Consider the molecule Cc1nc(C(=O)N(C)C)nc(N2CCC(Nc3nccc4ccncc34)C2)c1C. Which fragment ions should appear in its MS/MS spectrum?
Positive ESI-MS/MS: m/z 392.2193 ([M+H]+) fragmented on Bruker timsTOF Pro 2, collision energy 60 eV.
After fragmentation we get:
peakList = [(198.1031,0.23,"C12H12N3+"),(196.0869,0.04,"C12H10N3+"),(183.0800,0.08),(182.0747,0.03),(181.0765,0.03,"C12H9N2+"),(174.1029,0.08,"C10H12N3+"),(170.0719,1.00,"C10H8N3+"),(163.0980,0.02,"C8H11N4+"),(157.0764,0.03,"C10H9N2+"),(146.0730,0.04,"C8H8N3+"),(143.0607,0.03,"C9H7N2+"),(134.0720,0.03,"C7H8N3+"),(129.0451,0.07,"C8H5N2+"),(122.0714,0.03,"C6H8N3+"),(117.0577,0.03),(78.0338,0.02)]
Collision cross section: 193.1
